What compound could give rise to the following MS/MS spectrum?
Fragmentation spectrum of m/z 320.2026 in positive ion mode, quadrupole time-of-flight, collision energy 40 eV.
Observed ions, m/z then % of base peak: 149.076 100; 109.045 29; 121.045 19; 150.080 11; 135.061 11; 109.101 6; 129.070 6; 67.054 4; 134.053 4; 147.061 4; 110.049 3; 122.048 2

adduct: [M+H]+
precursor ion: C19H27FNO2+
formula: C19H26FNO2
rdbe: 7
name: 1-(3-fluorophenyl)-N-{[(1S,3R)-3-(hydroxymethyl)cyclohexyl]methyl}cyclobutane-1-carboxamide
smiles: O=C(NCC1CCCC(CO)C1)C1(c2cccc(F)c2)CCC1
